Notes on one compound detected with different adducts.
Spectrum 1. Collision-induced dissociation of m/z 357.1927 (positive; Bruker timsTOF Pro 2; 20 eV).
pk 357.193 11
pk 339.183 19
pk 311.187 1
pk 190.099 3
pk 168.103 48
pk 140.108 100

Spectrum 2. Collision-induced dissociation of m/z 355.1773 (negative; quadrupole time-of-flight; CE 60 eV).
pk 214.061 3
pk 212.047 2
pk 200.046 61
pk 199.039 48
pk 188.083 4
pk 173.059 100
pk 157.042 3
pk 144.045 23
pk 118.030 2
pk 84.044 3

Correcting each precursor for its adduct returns 356.1854 from 357.1927 as [M+H]+; 356.1846 from 355.1773 as [M-H]-.
Which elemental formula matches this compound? C19H24N4O3
Which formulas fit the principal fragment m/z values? from the [M+H]+ precursor, 339.183 C19H23N4O2+, 168.103 C9H14NO2+, 140.108 C8H14NO+
Inferred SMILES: c1cccc(-c2cc(NC(=O)C(C(C)C)N3CCCC3=O)n[nH]2)c1OC
